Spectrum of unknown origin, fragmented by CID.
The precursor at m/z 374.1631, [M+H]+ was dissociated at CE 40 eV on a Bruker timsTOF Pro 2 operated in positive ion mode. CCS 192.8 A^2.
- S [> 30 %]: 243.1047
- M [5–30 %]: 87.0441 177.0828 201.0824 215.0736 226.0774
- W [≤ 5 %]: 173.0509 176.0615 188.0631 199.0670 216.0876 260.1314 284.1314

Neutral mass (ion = [M+H]+): 374.1631 - 1.0073 = 373.1558 Da.
We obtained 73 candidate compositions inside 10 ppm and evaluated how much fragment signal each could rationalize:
C17H27NO6S -0.2 ppm, 95%
C19H24N3O3P +0.8 ppm, 100%
C18H20FN5O3 +2.2 ppm, 100%
C12H21FN9O2P +4.9 ppm, 99%
No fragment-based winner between C18H20FN5O3 and C19H24N3O3P; C18H20FN5O3 is assigned (+2.2 ppm, RDBE 11).
Going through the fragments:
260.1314 C13H15FN5+, loss of C5H6O3
243.1047 C13H12FN4+, loss of C5H9NO3
226.0774 C13H9FN3+, loss of C5H12N2O3
216.0876 C10H10N5O+, loss of C8H11FO2
215.0736 C11H8FN4+, loss of C7H13NO3
201.0824 C12H10FN2+, loss of C6H11N3O3
87.0441 C4H7O2+, loss of C14H14FN5O
Cleavage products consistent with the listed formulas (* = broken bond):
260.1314 *NCCCc1nn(-c2ccc(F)cc2)c(N)c1C#N
243.1047 *CCCc1nn(-c2ccc(F)cc2)c(N)c1C#N
226.0774 *CCCc1nn(-c2ccc(F)cc2)c(*)c1C#N
215.0736 *Cc1nn(-c2ccc(F)cc2)c(N)c1C#N
The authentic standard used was N-{3-[5-amino-4-cyano-1-(4-fluorophenyl)-1H-pyrazol-3-yl]propyl}-1,4-dioxane-2-carboxamide, C18H20FN5O3, SMILES N#Cc1c(CCCNC(=O)C2COCCO2)nn(-c2ccc(F)cc2)c1N.
